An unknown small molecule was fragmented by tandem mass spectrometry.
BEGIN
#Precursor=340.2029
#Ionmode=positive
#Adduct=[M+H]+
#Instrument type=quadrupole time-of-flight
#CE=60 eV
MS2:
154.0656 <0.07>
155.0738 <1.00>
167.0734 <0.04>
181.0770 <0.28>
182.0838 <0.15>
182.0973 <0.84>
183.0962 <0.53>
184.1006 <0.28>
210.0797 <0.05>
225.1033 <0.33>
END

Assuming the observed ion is [M+H]+, M is 340.2029 - 1.0073 = 339.1956 Da.
Q: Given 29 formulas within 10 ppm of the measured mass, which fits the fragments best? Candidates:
C11H27FN7O2P +2.5 ppm, 77%
C20H25N3O2 +2.8 ppm, 81%
C13H22FN9O +7.3 ppm, 52%
C25H25N -9.1 ppm, 54%
Best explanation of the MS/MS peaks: C20H25N3O2 (+2.8 ppm, RDBE 10).
How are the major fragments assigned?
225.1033 C14H13N2O+, loss of C6H13NO
184.1006 C12H12N2+, loss of C8H14NO2
182.0973 C13H12N+, loss of C7H14N2O2
182.0838 C12H10N2+, loss of C8H16NO2
181.0770 C12H9N2+, loss of C8H17NO2
155.0738 C11H9N+, loss of C9H17N2O2
154.0656 C11H8N+, loss of C9H18N2O2
Substructure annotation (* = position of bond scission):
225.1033 *C(=O)NC(C)c1ccc(-c2ccncc2)cc1
184.1006 *NC(*)c1ccc(-c2ccncc2)cc1
182.0973 *C(C)c1ccc(-c2ccncc2)cc1
182.0838 *NC(*)c1ccc(-c2ccncc2)cc1
ID: CC(NC(=O)NC1CCCCC1O)c1ccc(-c2ccncc2)cc1  FORMULA: C20H25N3O2
The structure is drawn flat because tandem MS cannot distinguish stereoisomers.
